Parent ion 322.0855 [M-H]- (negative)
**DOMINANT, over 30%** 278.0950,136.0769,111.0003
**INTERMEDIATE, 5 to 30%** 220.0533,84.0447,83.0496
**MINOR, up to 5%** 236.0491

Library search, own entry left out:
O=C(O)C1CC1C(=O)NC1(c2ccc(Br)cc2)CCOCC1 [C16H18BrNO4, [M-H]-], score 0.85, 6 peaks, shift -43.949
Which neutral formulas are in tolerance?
C15H10FN7O (-1.0 ppm), C16H18ClNO4 (+1.1 ppm), C9H18ClN7O2S (-1.1 ppm), C20H12F3N (+1.8 ppm); 65 CHNOPSFCl formulas within 10 ppm
Formula:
C16H18ClNO4
State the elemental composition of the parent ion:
C16H17ClNO4-
Key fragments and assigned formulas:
278.0950 C15H17ClNO2-; 220.0533 C12H11ClNO-; 136.0769 C8H10NO-; 111.0003 C6H4Cl-; 83.0496 C5H7O-
Losses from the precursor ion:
CO2 (carbon dioxide) to 278.0950
Calc. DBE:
8
What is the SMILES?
O=C(O)C1CC1C(=O)NC1(c2ccc(Cl)cc2)CCOCC1
What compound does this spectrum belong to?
2-{[4-(4-chlorophenyl)oxan-4-yl]carbamoyl}cyclopropane-1-carboxylic acid
MS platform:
Bruker timsTOF Pro 2
Which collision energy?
40 eV
Collision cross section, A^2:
185.2
